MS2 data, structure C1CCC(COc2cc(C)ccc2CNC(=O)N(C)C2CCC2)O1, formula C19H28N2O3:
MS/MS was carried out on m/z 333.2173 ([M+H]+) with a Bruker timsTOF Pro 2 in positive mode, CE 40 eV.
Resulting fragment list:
161.097 (100);
135.081 (38);
133.102 (36);
146.073 (28);
105.070 (27);
159.081 (25);
123.081 (18);
121.065 (17);
112.076 (13);
119.085 (12);
143.085 (9);
83.049 (8);
131.086 (7);
145.102 (6);
187.112 (6);
91.054 (4);
172.089 (4);
84.057 (4);
84.081 (4);
159.118 (4)
